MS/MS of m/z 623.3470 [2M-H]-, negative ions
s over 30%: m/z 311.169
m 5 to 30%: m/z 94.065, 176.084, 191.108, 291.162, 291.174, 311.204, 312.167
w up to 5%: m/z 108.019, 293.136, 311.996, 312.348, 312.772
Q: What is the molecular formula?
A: C15H22F2N4O
Q: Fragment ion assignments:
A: 311.169 C15H21F2N4O-, 108.019 C4H2N3O-, 94.065 C6H8N-
Q: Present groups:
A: urea, piperidine, pyrazole
Q: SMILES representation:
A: CC(C1CC1)n1cc(NC(=O)N2CCC(F)(F)C(C)C2)cn1
Q: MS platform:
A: Bruker timsTOF Pro 2
Q: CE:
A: stepped 20/40/60 eV
Q: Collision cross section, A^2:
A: 242.2
